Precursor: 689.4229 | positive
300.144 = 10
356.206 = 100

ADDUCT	[2M+Na]+
FORMULA	C17H27N5O2
FRAGMENTS	356.206 C17H27N5NaO2+; 300.144 C13H19N5NaO2+
NAME	N-(1-tert-butyl-3-methyl-1H-pyrazol-5-yl)-2-{[(3,5-dimethyl-1,2-oxazol-4-yl)methyl](methyl)amino}acetamide
SMILES	Cc1cc(NC(=O)CN(C)Cc2c(C)noc2C)n(C(C)(C)C)n1
INSTRUMENT	Bruker timsTOF Pro 2
COLLISION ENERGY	20/40/60 eV combined
CCS	255.4
